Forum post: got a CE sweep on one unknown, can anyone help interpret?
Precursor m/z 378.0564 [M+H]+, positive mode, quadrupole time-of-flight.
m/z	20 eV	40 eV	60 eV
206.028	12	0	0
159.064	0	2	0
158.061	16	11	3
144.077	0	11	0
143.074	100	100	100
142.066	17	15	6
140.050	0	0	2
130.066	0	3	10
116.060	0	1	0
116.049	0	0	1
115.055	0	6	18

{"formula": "C18H16ClNO4S", "smiles": "COc1cc(S(=O)(=O)Nc2cccc3ccccc23)c(OC)cc1Cl"}
